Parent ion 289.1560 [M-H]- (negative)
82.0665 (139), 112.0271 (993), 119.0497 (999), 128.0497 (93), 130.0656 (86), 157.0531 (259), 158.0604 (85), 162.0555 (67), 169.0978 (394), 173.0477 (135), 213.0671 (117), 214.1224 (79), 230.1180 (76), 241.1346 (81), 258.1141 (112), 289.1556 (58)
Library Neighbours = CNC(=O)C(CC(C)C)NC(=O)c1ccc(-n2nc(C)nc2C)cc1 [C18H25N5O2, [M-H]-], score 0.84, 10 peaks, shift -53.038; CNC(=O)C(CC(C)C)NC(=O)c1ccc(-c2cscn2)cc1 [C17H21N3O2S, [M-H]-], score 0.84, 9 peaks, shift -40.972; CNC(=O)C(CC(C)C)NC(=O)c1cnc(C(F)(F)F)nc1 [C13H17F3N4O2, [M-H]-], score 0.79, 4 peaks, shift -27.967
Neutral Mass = 290.1630
Candidate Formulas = C16H22N2O3 (+0.8 ppm), C14H24F2N2S (+1.6 ppm), C9H19FN8O2 (+6.1 ppm), C16H25ClF2 (+6.9 ppm), C14H19FN6 (-7.7 ppm); 14 CHNOPSFCl formulas within 10 ppm
Formula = C16H22N2O3
Precursor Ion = C16H21N2O3-
Fragments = 258.1141 C15H16NO3-; 213.0671 C12H9N2O2-; 173.0477 C10H7NO2-; 169.0978 C8H13N2O2-; 157.0531 C10H7NO-; 119.0497 C8H7O-; 112.0271 C4H4N2O2-; 82.0665 C5H8N-
Smiles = CNC(=O)C(CC(C)C)NC(=O)c1ccc2c(c1)COC2
Name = 2-[(1,3-dihydro-2-benzofuran-5-yl)formamido]-N,4-dimethylpentanamide
Instrument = Bruker timsTOF Pro 2
Collision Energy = 40 eV
Ccs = 177.9
